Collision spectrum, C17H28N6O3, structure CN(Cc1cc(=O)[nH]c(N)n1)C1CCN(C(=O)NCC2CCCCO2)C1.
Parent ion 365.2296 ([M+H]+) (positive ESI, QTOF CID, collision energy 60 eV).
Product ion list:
m/z 70.0654|62% [C4H8N+] 96.0448|87% [C5H6NO+] 96.0561|29% [C4H6N3+] 97.0396|29% [C4H5N2O+] 97.0635|32% [C6H9O+] 98.0476|30% 111.0558|17% [C5H7N2O+] 112.0510|26% [C4H6N3O+] 125.0586|100% [C7H9O2+] 134.0598|20% [C8H8NO+] 137.0715|17% [C7H9N2O+] 138.0666|24% [C6H8N3O+] 139.0671|20% 148.0539|24% 153.0771|31% [C6H9N4O+] 155.0937|25% [C6H11N4O+] 165.0769|20% [C7H9N4O+] 179.0927|30% [C8H11N4O+] 250.1300|16% [C11H16N5O2+].
CCS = 183.1
